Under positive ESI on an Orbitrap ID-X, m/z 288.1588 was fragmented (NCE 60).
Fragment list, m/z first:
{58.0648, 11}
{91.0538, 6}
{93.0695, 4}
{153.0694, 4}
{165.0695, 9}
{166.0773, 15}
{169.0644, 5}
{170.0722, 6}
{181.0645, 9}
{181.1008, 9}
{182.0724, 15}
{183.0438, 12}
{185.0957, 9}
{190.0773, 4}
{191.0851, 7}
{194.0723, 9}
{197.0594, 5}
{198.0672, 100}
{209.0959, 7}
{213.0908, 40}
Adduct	[M+H]+
Formula	C17H21NO3
Class	Alkaloids and derivatives > Amaryllidaceae alkaloids > Galanthamine-type amaryllidaceae alkaloids
Name	Epigalantamine
Smiles	COc1ccc2c3c1OC1CC(O)C=CC31CCN(C)C2
Main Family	Amaryllidaceae
